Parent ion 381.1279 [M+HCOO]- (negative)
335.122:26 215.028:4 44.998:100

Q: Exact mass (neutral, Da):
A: 336.1296
Q: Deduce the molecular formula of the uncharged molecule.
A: C20H20N2OS
Q: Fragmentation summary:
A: 335.122 C20H19N2OS-, 215.028 C11H7N2OS-
Q: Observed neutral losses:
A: CH2O2 (formic acid from the adduct) to 335.122
Q: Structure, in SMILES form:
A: CCC(C(=O)NCc1ccnc(-c2cccs2)c1)c1ccccc1
Q: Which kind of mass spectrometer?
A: Orbitrap ID-X
Q: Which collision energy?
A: NCE 20
